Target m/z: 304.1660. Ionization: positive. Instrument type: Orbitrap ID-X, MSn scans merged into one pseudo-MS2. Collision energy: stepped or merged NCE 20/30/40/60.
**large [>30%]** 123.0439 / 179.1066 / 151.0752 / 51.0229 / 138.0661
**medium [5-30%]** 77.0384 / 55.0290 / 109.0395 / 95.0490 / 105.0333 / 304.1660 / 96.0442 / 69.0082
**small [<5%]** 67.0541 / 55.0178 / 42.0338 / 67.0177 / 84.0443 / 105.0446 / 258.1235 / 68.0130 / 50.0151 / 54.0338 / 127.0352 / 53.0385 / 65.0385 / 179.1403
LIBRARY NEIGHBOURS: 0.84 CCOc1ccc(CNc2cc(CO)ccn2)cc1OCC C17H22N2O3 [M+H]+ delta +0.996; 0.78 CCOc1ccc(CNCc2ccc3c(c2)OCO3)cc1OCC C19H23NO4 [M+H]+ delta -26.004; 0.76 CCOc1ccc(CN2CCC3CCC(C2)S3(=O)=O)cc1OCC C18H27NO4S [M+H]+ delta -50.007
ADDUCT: [M+H]+
FORMULA: C16H21N3O3
GROUPS: benzene ring, pyrimidine
SMILES: CCOc1ccc(CNc2nc(=O)cc(C)[nH]2)cc1OCC
